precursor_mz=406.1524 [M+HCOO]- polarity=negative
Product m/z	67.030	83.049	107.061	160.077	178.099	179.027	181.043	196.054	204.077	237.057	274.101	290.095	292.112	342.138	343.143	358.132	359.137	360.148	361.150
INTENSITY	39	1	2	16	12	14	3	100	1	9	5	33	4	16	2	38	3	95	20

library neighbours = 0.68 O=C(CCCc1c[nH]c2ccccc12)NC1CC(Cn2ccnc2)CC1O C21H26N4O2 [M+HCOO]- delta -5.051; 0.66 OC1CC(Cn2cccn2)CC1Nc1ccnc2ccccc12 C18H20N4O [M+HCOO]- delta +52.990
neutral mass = 361.1557
candidate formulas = C18H24N3O3P (-3.7 ppm), C19H24ClN3O2 (-4.2 ppm), C10H25FN5O6P (+4.3 ppm), C15H25FN3O4P (-6.9 ppm); 64 CHNOPSFCl formulas within 10 ppm
formula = C19H24ClN3O2
precursor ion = C20H25ClN3O4-
smiles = Cc1ccc(CCC(=O)NC2CC(Cn3ccnc3)CC2O)cc1Cl
instrument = Bruker timsTOF Pro 2
collision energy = 40 eV
ccs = 199.4
